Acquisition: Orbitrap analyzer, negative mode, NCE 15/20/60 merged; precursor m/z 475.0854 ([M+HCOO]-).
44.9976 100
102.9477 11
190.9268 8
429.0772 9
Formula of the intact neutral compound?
C20H19ClN4O3S
SMILES:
COC(=O)CC1N=C(c2ccc(Cl)cc2)c2c(sc(CO)c2C)-n2c(C)nnc21
